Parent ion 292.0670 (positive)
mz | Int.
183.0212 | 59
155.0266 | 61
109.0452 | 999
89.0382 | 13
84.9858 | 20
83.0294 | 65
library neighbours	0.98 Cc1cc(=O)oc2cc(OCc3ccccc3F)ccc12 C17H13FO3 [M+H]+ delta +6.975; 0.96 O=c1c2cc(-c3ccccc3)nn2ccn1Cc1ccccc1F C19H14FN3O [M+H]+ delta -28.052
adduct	[M+H]+
neutral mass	291.0590
formula	C12H10FN5OS
fragments	183.0212 C5H5N5OS+; 109.0452 C7H6F+
groups	thioether, benzene ring, aryl fluoride
smiles	Cc1nn2c(SCc3cccc(F)c3)nnc2nc1O
instrument	Bruker timsTOF Pro 2
collision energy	40 eV
ccs	161.9
